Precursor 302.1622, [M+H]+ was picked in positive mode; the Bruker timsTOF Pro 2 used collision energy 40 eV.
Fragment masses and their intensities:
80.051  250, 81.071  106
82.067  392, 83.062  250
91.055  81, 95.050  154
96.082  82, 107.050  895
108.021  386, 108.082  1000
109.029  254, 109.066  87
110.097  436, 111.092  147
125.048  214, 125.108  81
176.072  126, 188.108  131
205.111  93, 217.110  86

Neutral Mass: 301.1539
Precursor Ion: C15H20N5O2+
Fragments: 110.097 C7H12N+; 109.029 C6H5O2+; 108.082 C7H10N+; 107.050 C7H7O+; 95.050 C6H7O+; 83.062 C4H7N2+; 82.067 C5H8N+; 80.051 C5H6N+
Formula: C15H19N5O2
Rdbe: 9
Groups: amide; secondary amine; pyrrolidine; furan
Smiles: O=C(NC1CCNC12CCC2)c1ccc(Cn2ccnn2)o1
